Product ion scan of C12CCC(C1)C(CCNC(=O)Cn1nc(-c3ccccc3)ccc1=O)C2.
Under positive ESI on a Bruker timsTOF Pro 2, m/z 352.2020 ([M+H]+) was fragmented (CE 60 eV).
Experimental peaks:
s (over 30%): m/z 128.063	130.066	157.077 [C10H9N2+]	185.072 [C11H9N2O+]
m (5 to 30%): m/z 77.039 [C6H5+]	106.066	115.055	129.058	140.050	142.066	157.061
